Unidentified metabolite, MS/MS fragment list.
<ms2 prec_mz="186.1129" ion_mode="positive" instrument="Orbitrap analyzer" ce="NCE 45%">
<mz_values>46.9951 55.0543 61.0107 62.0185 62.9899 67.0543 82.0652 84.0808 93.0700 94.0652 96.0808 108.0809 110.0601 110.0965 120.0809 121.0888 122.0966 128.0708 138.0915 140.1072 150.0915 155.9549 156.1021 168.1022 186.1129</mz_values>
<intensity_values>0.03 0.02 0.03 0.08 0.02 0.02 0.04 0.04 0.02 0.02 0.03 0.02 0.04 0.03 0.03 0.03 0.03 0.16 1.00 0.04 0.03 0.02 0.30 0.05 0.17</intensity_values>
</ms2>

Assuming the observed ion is [M+H]+, M is 186.1129 - 1.0073 = 185.1056 Da.
Just C9H15NO3 matches inside 5 ppm; mass error +2.3 ppm, RDBE 3.
Peak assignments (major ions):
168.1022 C9H14NO2+, loss of water (H2O)
156.1021 C8H14NO2+, loss of formaldehyde (CH2O)
140.1072 C8H14NO+, loss of CH2O2
138.0915 C8H12NO+, loss of CH4O2
128.0708 C6H10NO2+, loss of C3H6O
110.0965 C7H12N+, loss of C2H4O3
110.0601 C6H8NO+, loss of C3H8O2
84.0808 C5H10N+, loss of C4H6O3; tetrahydropyridinium (piperidine type)
82.0652 C5H8N+, loss of C4H8O3
Annotation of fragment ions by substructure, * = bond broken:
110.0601 *C(=O)C1CCN(*)CC1
84.0808 *C1CCN(*)CC1
82.0652 *C1CCN(*)CC1
Result: prima-1 | C9H15NO3 | O=C1C2CCN(CC2)C1(CO)CO
